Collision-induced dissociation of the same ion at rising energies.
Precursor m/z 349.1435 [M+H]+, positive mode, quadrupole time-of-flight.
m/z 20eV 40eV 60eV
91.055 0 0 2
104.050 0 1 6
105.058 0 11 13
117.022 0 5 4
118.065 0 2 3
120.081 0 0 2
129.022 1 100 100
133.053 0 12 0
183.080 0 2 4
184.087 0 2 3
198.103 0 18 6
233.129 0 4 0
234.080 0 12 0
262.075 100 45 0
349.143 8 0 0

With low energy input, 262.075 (C13H13ClN3O+) is the prominent product ion; with high energy input, 129.022 (C5H6ClN2+) is.
Write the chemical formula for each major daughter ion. 262.075 C13H13ClN3O+, 234.080 C12H13ClN3+, 198.103 C12H12N3+, 129.022 C5H6ClN2+, 105.058 C7H7N+. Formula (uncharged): C17H21ClN4O2. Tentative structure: Cc1ccc(C(=O)N2CCOCC2)cc1NCc1c(Cl)cnn1C.
